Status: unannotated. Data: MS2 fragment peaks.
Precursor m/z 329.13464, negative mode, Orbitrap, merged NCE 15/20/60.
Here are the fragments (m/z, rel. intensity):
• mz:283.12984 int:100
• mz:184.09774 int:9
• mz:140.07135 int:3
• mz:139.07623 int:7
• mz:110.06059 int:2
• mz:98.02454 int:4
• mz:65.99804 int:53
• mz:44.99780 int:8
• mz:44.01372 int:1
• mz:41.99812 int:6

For [M+HCOO]- the neutral molecule weighs 329.13464 - 44.9982 = 284.1364.
Only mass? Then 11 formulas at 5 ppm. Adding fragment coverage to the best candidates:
C16H25ClS -0.4 ppm, 59%
C11H22F2N2O2S -2.0 ppm, 73%
C13H20N2O5 -2.8 ppm, 100%
C9H16F4N6 -2.9 ppm, 95%
C19H18F2 -4.3 ppm, 59%
C13H20N2O5 accounts for m/z 184.09774 as C9H14NO3-, something the runner-up C9H16F4N6 cannot do.
Taking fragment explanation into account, C13H20N2O5 ranks highest (-2.8 ppm; RDBE 5).
Top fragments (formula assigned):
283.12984 C13H19N2O5-, loss of formic acid from the adduct (CH2O2)
184.09774 C9H14NO3-, loss of C5H7NO4
139.07623 C8H11O2-, loss of C6H10N2O5
65.99804 C3NO-, loss of C11H21NO6
41.99812 CNO-, loss of C13H21NO6; cyanate
Putative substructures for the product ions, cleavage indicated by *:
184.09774 *C(=O)NC(CCO)C1CCOCC1
65.99804 *c1cc(*)on1
Assigned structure COc1cc(C(=O)NC(CCO)C2CCOCC2)on1; molecular formula C13H20N2O5.
